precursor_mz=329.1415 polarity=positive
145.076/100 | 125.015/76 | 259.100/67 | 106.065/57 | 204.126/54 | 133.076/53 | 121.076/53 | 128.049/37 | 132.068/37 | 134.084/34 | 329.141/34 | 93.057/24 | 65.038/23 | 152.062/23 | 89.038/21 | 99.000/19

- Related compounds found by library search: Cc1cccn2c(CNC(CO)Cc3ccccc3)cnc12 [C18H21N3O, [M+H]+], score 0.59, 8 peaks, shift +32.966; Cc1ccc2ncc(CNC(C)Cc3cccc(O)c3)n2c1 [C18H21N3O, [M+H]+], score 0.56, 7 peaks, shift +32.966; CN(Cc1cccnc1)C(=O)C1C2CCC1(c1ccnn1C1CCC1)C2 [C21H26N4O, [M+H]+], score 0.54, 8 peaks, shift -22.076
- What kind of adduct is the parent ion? [M+H]+
- Candidate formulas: C10H17FN10S (0.0 ppm), C19H21ClN2O (-0.1 ppm), C17H17FN4O2 (+2.0 ppm), C10H25N4O4PS (+2.5 ppm), C16H22ClFN2O2 (-3.5 ppm); 25 CHNOPSFCl formulas within 5 ppm
- What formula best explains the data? C19H21ClN2O
- Fragment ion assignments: 259.100 C15H16ClN2+, 204.126 C12H16N2O+, 145.076 C9H9N2+, 133.076 C8H9N2+, 132.068 C8H8N2+, 128.049 C9H6N+, 125.015 C7H6Cl+, 121.076 C7H9N2+
- Molecular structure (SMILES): CC1CCN(c2cc(N)cc(C(=O)c3ccc(Cl)cc3)c2)CC1
- Instrument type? Orbitrap ID-X, MSn scans merged into one pseudo-MS2
- CE: merged NCE 20/40/45/60
